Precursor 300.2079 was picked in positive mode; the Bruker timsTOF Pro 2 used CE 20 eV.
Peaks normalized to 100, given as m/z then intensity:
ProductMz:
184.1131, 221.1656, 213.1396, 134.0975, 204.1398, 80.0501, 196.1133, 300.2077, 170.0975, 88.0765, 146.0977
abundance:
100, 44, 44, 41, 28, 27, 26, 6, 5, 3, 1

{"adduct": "[M+H]+", "formula": "C18H25N3O", "smiles": "Cc1cccc(C(CNCc2cc[nH]c2)N2CCOCC2)c1", "name": "[2-(3-methylphenyl)-2-(morpholin-4-yl)ethyl][(1H-pyrrol-3-yl)methyl]amine"}
